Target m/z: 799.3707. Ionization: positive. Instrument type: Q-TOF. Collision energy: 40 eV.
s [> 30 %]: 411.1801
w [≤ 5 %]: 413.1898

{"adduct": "[2M+Na]+", "neutral_mass": "388.1899", "formula": "C23H24N4O2", "smiles": "CC(NC(=O)N1CC=C(c2ccc(O)cc2)CC1)c1ccccc1-n1cccn1", "name": "4-(4-hydroxyphenyl)-N-{1-[2-(1H-pyrazol-1-yl)phenyl]ethyl}-1,2,3,6-tetrahydropyridine-1-carboxamide"}
